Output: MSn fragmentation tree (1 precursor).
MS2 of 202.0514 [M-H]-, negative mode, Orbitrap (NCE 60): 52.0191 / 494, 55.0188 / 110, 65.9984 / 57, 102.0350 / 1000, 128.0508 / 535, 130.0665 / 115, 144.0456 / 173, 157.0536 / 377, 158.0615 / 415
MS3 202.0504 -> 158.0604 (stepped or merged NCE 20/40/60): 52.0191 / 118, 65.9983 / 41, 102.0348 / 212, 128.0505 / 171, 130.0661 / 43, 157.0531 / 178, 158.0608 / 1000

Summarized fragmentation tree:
C11H8NO3- -(CO2)-> C10H8NO-
{"formula": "C11H9NO3", "class": "Organoheterocyclic compounds > Quinolines and derivatives", "smiles": "O=C(O)Cn1ccc(=O)c2ccccc21"}
